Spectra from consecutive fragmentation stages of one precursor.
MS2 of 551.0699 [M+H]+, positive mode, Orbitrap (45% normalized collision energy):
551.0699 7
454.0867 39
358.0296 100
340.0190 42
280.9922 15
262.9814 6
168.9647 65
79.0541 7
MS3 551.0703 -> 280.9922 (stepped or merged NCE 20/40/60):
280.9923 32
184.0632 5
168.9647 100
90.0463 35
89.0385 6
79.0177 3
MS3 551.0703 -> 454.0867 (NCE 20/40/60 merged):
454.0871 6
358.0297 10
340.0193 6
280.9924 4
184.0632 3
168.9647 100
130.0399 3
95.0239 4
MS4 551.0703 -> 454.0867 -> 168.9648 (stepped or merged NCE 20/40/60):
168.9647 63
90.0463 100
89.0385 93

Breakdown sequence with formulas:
C21H24BrN6O5S+ -(H3NO3S)-> C21H21BrN5O2+ -(C14H15N5O2)-> C7H6Br+
Molecular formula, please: C21H23BrN6O5S. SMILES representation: NS(=O)(=O)OCC1CC(Nc2ncncc2C(=O)c2ccn(Cc3cccc(Br)c3)n2)CC1O.
